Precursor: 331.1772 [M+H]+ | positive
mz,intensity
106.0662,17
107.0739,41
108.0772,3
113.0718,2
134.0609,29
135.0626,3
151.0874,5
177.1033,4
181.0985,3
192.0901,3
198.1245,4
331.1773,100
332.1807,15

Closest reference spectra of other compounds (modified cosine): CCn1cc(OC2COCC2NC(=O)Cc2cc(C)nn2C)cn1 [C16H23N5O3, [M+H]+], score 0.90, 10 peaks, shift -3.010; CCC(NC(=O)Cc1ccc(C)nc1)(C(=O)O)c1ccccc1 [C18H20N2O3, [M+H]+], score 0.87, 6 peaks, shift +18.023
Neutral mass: 330.1692
Empirical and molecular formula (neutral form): C17H22N4O3
Compound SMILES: CCn1cc(OC2COCC2NC(=O)Cc2cccnc2C)cn1
Instrument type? Bruker timsTOF Pro 2
CE: 20/40/60 eV combined
CCS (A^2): 177.9
